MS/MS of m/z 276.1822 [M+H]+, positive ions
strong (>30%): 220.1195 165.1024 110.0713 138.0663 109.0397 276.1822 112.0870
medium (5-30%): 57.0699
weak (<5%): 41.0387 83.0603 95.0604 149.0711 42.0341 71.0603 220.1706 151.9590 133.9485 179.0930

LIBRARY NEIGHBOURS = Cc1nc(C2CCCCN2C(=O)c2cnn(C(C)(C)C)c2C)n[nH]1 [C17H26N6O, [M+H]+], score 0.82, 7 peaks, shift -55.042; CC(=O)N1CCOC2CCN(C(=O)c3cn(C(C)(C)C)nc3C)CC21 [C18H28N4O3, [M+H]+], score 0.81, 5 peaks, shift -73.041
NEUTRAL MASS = 275.1746
FORMULA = C14H21N5O
FRAGMENTS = 220.1195 C10H14N5O+; 165.1024 C9H13N2O+; 110.0713 C5H8N3+
SMILES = Cc1c(C(=O)N(C)c2cnn(C)c2)cnn1CC(C)C
INSTRUMENT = Orbitrap ID-X
COLLISION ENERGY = NCE 30%
